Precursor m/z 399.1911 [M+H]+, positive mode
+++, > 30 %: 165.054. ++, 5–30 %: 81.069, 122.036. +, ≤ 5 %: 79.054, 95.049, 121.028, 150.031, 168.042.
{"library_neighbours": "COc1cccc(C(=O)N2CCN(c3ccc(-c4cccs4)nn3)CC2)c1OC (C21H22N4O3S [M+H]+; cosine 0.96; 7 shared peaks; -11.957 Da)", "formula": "C22H26N2O5", "fragments": "165.054 C9H9O3+, 122.036 C7H6O2+, 81.069 C6H9+", "smiles": "COc1cccc(C(=O)NC2CCCC(OC(=O)Nc3ccccc3)C2)c1OC", "instrument": "Orbitrap ID-X", "collision_energy": "NCE 60"}
